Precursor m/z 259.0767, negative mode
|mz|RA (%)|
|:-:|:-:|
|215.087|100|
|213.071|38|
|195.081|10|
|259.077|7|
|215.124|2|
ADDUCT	[M-H]-
FORMULA	C15H13FO3
FRAGMENTS	215.087 C14H12FO-; 213.071 C14H10FO-; 195.081 C14H11O-
NEUTRAL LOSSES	CO2 (carbon dioxide) to 215.087, CH2O2 (formic acid (or H2O + CO)) to 213.071
SMILES	CC(O)(C(=O)O)c1ccc(-c2ccccc2)c(F)c1
INSTRUMENT	Orbitrap ID-X
COLLISION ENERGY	15% (normalized)
